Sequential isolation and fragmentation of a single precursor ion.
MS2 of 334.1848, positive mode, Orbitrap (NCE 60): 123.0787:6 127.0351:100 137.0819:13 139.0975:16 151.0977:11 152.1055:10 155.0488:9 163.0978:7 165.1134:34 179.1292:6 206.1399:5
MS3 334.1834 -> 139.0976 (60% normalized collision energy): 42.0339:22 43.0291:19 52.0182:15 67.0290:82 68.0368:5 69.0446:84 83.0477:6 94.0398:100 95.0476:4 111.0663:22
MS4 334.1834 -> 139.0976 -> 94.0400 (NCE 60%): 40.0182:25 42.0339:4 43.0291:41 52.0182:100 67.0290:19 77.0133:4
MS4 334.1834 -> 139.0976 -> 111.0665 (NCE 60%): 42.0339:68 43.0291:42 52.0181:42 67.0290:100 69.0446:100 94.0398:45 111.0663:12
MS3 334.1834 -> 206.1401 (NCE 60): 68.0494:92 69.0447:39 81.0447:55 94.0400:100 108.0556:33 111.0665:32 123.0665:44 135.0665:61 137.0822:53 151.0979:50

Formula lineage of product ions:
C17H22F2N5+ -(C11H11F2N)-> C6H11N4+ -(C2H7N)-> C4H4N3+
C17H22F2N5+ -(C11H11F2N)-> C6H11N4+ -(C2H4)-> C4H7N4+
C17H22F2N5+ -(C7H6F2)-> C10H16N5+
ADDUCT	[M+H]+
FORMULA	C17H21F2N5
SMILES	CCNc1nccc(N2CCN(Cc3ccc(F)cc3F)CC2)n1
